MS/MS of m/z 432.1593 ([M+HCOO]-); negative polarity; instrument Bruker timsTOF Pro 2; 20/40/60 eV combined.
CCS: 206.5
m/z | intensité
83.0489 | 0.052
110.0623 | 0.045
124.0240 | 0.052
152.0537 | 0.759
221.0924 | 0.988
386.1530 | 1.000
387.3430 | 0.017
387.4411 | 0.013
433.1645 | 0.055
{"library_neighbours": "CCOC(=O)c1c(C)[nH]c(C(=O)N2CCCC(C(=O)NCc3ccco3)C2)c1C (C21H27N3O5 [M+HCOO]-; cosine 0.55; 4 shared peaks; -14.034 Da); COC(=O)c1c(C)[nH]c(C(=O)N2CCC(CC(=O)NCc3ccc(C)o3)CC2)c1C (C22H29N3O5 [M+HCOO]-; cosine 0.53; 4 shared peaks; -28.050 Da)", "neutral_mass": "387.1617", "formula": "C20H25N3O3S", "fragments": "386.1530 C20H24N3O3S-; 221.0924 C11H13N2O3-; 152.0537 C8H10NS-", "smiles": "O=C(NCCc1nc2c(s1)CCCC2)C1CCN(C(=O)c2ccoc2)CC1", "name": "1-(furan-3-carbonyl)-N-[2-(4,5,6,7-tetrahydro-1,3-benzothiazol-2-yl)ethyl]piperidine-4-carboxamide"}
